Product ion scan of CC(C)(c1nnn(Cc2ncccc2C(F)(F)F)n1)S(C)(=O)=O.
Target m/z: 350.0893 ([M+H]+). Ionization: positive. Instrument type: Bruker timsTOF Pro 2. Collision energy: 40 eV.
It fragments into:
**5 to 30%** 128.0311 [C6H4F2N+], 144.0812, 145.0885, 160.0374 [C7H5F3N+], 175.0479, 214.0839, 215.0810, 227.0792, 243.0981
**over 30%** 161.0449, 198.0528, 199.0603
